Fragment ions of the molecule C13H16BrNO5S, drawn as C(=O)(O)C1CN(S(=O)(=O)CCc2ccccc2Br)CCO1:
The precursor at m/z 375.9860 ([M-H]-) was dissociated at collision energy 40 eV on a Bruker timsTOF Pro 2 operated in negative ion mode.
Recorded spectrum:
75.9868/203 <CH2NOS->
105.9969/181 <C2H4NO2S->
130.0507/1000 <C5H8NO3->
150.0226/265 <C4H8NO3S->
CCS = 170.4
